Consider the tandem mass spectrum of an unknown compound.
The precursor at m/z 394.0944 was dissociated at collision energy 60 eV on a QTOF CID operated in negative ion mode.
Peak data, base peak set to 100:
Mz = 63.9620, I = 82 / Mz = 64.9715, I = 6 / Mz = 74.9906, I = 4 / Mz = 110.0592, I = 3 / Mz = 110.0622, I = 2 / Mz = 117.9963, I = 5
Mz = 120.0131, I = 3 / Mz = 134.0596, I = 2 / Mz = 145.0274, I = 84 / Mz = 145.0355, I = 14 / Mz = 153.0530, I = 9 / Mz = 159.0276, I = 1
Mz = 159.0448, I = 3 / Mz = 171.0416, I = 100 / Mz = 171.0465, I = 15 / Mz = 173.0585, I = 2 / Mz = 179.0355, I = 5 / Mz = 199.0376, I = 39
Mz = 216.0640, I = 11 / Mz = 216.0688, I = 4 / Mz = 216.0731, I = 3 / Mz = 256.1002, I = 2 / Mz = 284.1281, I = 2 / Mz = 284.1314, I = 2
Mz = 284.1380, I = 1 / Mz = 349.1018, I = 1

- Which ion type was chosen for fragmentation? [M+HCOO]-
- Based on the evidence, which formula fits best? C15H18F3NO3S
- Structural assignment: O=C(CCc1cccc(C(F)(F)F)c1)NC1CCS(=O)(=O)CC1
